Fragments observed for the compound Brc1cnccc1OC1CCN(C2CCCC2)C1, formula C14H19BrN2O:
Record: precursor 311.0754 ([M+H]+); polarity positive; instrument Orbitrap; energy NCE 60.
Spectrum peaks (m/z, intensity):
High, above 30% of base peak: 70.0647. Mid, 5-30%: 41.0384 / 43.0540 / 68.0491 / 69.0695 / 173.9548.
